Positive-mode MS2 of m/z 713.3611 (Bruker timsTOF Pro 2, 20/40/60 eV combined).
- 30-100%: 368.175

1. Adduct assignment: [2M+Na]+
2. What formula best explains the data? C19H24FN3O2
